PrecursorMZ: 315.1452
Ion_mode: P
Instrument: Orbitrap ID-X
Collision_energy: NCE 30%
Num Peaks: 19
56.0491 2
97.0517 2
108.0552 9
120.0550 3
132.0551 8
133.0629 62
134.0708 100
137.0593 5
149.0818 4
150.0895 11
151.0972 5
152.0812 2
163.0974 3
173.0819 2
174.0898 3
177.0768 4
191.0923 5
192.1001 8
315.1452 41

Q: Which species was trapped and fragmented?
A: [M+H]+
Q: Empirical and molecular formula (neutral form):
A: C16H18N4O3
Q: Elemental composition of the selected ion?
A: C16H19N4O3+
Q: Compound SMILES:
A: COc1ccccc1OCC(=O)NC1CN(c2cnccn2)C1
Q: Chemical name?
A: 2-(2-methoxyphenoxy)-N-[1-(pyrazin-2-yl)azetidin-3-yl]acetamide
